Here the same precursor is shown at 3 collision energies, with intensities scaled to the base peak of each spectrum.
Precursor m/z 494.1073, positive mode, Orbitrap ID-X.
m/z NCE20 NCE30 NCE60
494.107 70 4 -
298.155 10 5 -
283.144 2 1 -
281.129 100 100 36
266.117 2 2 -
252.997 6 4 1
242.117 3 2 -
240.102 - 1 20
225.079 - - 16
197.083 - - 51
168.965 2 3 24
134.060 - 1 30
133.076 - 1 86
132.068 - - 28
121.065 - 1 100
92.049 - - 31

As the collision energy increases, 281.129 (C17H17N2O2+) gives way to 121.065 (C8H9O+) as the dominant ion.
- What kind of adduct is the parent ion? [M+H]+
- Anyone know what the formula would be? C25H24BrN3O3
- Which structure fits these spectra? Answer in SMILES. COc1ccc(CC(=O)Nc2ccc(C(C)=NNC(=O)Cc3ccc(Br)cc3)cc2)cc1
- Identify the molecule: N-(4-{N-[(4-bromophenyl)acetyl]ethanehydrazonoyl}phenyl)-2-(4-methoxyphenyl)acetamide
